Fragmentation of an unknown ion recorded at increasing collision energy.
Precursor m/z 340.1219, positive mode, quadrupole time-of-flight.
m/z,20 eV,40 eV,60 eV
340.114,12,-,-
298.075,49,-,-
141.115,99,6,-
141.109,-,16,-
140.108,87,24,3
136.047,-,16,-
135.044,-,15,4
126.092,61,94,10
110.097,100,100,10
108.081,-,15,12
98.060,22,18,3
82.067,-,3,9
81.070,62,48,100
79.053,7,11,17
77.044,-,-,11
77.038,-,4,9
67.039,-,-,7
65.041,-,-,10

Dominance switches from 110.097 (C7H12N+) to 81.070 (C6H9+) across the collision energy range.
Adduct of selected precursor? [M+H]+
Formula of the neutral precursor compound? C16H21NO5S
Any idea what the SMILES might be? Cc1ccc(S(=O)(=O)N2CCOC(C)(C3CC3)C2)cc1C(=O)O
